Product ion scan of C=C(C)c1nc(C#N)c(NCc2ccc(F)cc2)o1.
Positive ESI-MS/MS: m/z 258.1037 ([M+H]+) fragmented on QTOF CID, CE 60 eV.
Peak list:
83.030:52 89.039:5[C7H5+] 109.045:100[C7H6F+]
